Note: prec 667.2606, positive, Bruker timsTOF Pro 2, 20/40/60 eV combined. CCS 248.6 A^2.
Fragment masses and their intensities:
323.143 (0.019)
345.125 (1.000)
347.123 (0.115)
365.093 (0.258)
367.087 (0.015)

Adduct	[2M+Na]+
Formula	C16H22N2O3S
Rdbe	7
